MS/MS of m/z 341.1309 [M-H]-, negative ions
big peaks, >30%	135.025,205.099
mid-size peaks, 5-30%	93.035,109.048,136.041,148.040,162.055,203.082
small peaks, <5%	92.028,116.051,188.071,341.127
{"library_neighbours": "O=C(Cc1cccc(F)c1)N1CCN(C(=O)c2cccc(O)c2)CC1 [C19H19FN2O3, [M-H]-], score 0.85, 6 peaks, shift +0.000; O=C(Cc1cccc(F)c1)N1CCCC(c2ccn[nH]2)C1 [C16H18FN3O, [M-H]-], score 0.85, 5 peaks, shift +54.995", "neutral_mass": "342.1380", "formula": "C19H19FN2O3", "fragments": "205.099 C11H13N2O2-, 135.025 C8H4FO-, 109.048 C7H6F-", "smiles": "O=C(Cc1ccccc1F)N1CCN(C(=O)c2cccc(O)c2)CC1", "instrument": "Bruker timsTOF Pro 2", "collision_energy": "40 eV", "ccs": "187.7"}
